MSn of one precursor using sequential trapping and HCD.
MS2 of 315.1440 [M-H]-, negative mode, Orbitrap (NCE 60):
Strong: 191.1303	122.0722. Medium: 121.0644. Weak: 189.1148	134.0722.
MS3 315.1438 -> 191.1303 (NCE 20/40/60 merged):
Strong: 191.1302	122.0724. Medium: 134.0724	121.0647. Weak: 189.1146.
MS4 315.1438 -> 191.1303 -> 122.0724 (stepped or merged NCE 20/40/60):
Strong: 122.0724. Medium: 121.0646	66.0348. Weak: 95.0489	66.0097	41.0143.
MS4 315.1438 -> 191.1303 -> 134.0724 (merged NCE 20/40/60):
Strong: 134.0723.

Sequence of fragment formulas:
C14H18F3N4O- -(C4H3F3O)-> C10H15N4- -(C4H7N)-> C6H8N3-
C14H18F3N4O- -(C4H3F3O)-> C10H15N4- -(C3H7N)-> C7H8N3-
Formula: C14H19F3N4O
Smiles: O=C(CCC(F)(F)F)N1CCCC(c2n[nH]c(C3CC3)n2)C1
